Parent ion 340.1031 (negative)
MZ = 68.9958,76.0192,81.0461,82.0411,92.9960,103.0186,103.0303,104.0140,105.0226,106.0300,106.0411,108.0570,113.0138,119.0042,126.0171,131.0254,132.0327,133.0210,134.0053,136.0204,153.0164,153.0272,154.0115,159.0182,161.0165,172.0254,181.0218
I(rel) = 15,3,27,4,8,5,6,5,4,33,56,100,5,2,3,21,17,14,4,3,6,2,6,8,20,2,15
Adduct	[M-H]-
Formula	C14H14F3N5O2
Fragments	108.0570 C5H6N3-, 106.0411 C5H4N3-, 106.0300 C6H4NO-
Groups	amide, pyrazole, trifluoromethyl
Smiles	c12c(c(C(F)(F)F)nn1CC(=O)N1CCn3nccc31)COCC2
Instrument	Bruker timsTOF Pro 2
Collision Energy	60 eV
Ccs	176.2
